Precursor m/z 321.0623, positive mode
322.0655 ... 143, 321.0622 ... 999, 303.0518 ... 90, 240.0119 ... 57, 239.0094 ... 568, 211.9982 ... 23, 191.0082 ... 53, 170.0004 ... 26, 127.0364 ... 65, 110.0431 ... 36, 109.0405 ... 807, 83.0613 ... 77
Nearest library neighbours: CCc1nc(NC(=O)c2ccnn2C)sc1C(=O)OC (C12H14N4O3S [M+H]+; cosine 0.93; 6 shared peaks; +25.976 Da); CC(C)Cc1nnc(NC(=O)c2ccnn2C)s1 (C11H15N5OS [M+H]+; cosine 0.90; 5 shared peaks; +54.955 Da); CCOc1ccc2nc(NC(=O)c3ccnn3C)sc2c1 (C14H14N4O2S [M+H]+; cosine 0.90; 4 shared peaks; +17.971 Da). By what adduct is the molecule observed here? [M+H]+. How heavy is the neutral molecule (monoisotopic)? 320.0543. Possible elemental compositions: C14H10F2N4OS (+2.1 ppm), C12H16O8S (-4.9 ppm), C10H17N4O2PS2 (+6.2 ppm); 87 CHNOPSFCl formulas within 10 ppm. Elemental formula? C14H10F2N4OS. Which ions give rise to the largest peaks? 303.0518 C14H9F2N4S+; 239.0094 C10H5F2N2OS+; 109.0405 C5H5N2O+. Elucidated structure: Cn1nccc1C(=O)Nc1nc(-c2cc(F)ccc2F)cs1. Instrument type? Bruker timsTOF Pro 2. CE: 20/40/60 eV combined. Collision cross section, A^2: 170.7.
